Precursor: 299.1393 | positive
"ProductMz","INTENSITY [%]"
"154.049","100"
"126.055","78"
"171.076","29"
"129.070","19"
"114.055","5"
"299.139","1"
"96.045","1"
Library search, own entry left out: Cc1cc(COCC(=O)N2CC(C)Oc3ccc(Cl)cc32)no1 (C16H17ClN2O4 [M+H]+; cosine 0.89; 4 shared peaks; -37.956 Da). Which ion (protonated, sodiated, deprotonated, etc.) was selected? [M+H]+. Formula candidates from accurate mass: C17H18N2O3 (+0.9 ppm), C9H22N4O5S (+3.1 ppm), C11H19N6O2P (+4.4 ppm); 16 CHNOPSFCl formulas within 5 ppm. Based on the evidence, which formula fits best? C17H18N2O3. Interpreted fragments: 171.076 C7H11N2O3+, 154.049 C7H8NO3+, 129.070 C10H9+, 126.055 C6H8NO2+, 114.055 C5H8NO2+. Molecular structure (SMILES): O=C(COCc1cc(C)on1)N1C2CCC1c1ccccc12. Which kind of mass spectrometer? Orbitrap ID-X. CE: 15% (normalized).
